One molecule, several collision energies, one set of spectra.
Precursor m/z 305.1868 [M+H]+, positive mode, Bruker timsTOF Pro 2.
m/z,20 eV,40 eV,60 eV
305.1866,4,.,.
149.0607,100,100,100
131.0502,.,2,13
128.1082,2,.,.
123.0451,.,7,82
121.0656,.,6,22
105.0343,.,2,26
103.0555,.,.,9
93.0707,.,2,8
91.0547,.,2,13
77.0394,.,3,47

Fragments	149.0607 C9H9O2+, 131.0502 C9H7O+, 123.0451 C7H7O2+, 121.0656 C8H9O+, 105.0343 C7H5O+, 91.0547 C7H7+, 77.0394 C6H5+
Formula	C17H24N2O3
Smiles	c1cc2c(cc1CNCC1CN(C3CC3)CCO1)OCCO2
